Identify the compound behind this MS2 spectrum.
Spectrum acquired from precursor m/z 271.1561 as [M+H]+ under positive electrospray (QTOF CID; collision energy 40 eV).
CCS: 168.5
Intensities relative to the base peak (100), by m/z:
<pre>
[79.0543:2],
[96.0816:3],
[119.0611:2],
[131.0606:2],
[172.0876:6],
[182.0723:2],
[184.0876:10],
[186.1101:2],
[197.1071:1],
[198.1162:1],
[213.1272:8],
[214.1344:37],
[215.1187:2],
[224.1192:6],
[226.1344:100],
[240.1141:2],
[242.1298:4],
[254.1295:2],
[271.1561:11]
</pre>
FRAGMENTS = 242.1298 C14H16N3O+, 226.1344 C14H16N3+, 224.1192 C14H14N3+, 214.1344 C13H16N3+, 184.0876 C11H10N3+, 172.0876 C10H10N3+
NEUTRAL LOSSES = CH3NO (formamide (or NH3 + CO)) to 226.1344
FORMULA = C15H18N4O
RDBE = 9
SMILES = NCC(=O)Nc1ccc(-c2ncc3n2CCCC3)cc1
